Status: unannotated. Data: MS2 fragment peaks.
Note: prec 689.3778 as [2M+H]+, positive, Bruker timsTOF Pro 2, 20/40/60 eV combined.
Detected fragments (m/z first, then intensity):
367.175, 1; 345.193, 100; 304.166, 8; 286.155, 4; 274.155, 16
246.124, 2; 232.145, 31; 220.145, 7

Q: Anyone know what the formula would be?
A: C18H24N4O3
Q: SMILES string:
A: CC(=O)N1CC(C(=O)N2CC3CCCC3(c3nnc(C4CC4)o3)C2)C1
